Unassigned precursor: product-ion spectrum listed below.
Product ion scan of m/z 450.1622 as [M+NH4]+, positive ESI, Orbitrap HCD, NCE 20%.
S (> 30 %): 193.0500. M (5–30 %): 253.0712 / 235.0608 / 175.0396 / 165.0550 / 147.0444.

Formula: C18H24O12
Smiles: CC(=O)OCC1=CC(O)C2C(C(=O)O)=COC(OC3OC(CO)C(O)C(O)C3O)C12
Name: Asperulosidic acid
Main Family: Rubiaceae
